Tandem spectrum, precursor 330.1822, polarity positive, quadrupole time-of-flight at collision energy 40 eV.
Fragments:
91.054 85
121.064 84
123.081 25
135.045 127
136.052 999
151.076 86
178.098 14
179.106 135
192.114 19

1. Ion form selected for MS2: [M+H]+
2. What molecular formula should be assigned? C18H23N3O3
3. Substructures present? methoxy, aniline nitrogen, benzene ring, pyridine, morpholine
4. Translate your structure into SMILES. COc1cccc(CNc2ccc(N3CCOCC3)cn2)c1OC
5. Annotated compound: N-[(2,3-dimethoxyphenyl)methyl]-5-(morpholin-4-yl)pyridin-2-amine
